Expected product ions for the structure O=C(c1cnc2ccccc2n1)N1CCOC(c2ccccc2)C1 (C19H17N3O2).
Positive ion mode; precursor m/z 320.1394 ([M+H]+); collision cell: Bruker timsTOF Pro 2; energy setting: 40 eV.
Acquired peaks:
91.055 83 C7H7+
102.035 90
104.050 65 C7H6N+
105.071 63 C8H9+
117.071 129 C9H9+
128.063 66 C10H8+
129.046 999 C8H5N2+
131.061 798 C8H7N2+
132.071 170
144.081 44 C10H10N+
146.097 69 C10H12N+
156.056 108 C9H6N3+
185.059 70
200.082 59 C11H10N3O+
221.108 81
